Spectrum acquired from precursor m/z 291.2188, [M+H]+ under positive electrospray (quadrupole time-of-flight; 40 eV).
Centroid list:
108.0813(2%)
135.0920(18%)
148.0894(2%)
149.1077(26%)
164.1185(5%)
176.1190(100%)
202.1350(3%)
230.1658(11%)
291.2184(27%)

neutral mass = 290.2107
precursor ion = C16H27N4O+
fragments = 176.1190 C10H14N3+; 149.1077 C9H13N2+; 135.0920 C8H11N2+
formula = C16H26N4O
rdbe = 6
groups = alcohol, secondary amine, aniline nitrogen, piperidine, pyrimidine
smiles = OCCNC1CCN(c2nc(C)nc3c2CCCC3)CC1
